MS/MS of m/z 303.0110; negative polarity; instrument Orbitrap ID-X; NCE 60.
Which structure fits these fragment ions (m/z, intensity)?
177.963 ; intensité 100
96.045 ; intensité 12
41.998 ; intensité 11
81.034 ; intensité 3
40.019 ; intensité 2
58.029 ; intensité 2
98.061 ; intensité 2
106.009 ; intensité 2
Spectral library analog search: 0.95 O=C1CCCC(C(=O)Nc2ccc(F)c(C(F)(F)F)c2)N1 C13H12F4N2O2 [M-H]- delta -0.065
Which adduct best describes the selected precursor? [M-H]-
Formula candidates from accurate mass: C12H11Cl2FN2O2 (+0.4 ppm), C13H9ClN4OS (-0.9 ppm), C7H10F2N2O7S (+2.0 ppm), C18H8O3S (-3.7 ppm); 40 CHNOPSFCl formulas within 5 ppm
Elemental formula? C12H11Cl2FN2O2
Give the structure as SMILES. O=C1CCCC(C(=O)Nc2cc(Cl)c(F)c(Cl)c2)N1
